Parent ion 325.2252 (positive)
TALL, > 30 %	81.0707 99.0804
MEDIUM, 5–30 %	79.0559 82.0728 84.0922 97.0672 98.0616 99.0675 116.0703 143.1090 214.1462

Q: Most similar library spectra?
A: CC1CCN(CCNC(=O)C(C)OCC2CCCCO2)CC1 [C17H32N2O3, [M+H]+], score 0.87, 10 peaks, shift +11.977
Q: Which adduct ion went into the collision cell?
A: [M+NH4]+
Q: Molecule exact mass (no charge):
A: 307.1930
Q: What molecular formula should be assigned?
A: C13H29N3O3S
Q: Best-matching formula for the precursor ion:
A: C13H33N4O3S+
Q: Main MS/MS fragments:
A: 99.0804 C6H11O+, 98.0616 C5H8NO+, 84.0922 C6H12+, 81.0707 C6H9+
Q: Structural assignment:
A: COCC(CN1CCN(S(=O)(=O)N(C)C)CC1)C(C)C
Q: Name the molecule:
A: 4-[2-(methoxymethyl)-3-methylbutyl]-N,N-dimethylpiperazine-1-sulfonamide
Q: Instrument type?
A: Bruker timsTOF Pro 2
Q: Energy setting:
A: 40 eV
Q: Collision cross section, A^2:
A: 175.6
